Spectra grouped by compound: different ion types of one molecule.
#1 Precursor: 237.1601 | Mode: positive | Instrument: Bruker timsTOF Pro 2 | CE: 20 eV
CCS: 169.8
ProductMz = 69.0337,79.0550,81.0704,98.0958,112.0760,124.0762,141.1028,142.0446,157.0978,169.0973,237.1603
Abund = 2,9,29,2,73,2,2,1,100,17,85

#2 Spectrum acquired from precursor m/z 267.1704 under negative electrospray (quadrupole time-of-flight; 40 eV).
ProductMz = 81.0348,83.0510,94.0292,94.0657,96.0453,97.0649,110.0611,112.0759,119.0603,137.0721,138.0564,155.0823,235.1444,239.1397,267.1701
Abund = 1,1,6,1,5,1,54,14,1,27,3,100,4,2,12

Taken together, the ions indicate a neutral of 268.1790 from 237.1601 as [M+H-CH3OH]+, 268.1777 from 267.1704 as [M-H]-.
formula: C14H24N2O3
fragments: from the [M+H-CH3OH]+ precursor, 169.0973 C8H13N2O2+, 157.0978 C7H13N2O2+, 112.0760 C6H10NO+, 81.0704 C6H9+, 79.0550 C6H7+
smiles: C1(C)CC(=O)NC(C(=O)NCCC2(OC)CCC2)C1
